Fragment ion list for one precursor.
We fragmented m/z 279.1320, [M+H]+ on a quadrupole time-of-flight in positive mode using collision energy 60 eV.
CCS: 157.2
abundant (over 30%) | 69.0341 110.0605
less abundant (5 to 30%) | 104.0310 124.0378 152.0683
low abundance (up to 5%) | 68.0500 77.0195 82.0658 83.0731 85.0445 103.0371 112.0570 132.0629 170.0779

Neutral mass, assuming [M+H]+: 279.1320 - 1.0073 = 278.1247 Da.
17 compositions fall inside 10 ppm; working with C12H17F3N2O2 (+1.8 ppm; RDBE 4).
Fragments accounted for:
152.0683 C6H9F3N+, loss of C6H9NO2
132.0629 C6H8F2N+, loss of C6H10FNO2
124.0378 C4H5F3N+, loss of C8H13NO2
110.0605 C6H8NO+, loss of C6H10F3NO
77.0195 C3H3F2+, loss of C9H15FN2O2
69.0341 C4H5O+, loss of C8H13F3N2O
Rough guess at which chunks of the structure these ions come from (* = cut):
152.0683 *N1CCCC(*)(C(F)(F)F)C1
110.0605 *Cc1nc(C)oc1C
Everything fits C1N(Cc2nc(C)oc2C)CCCC1(O)C(F)(F)F, a C12H17F3N2O2 molecule.
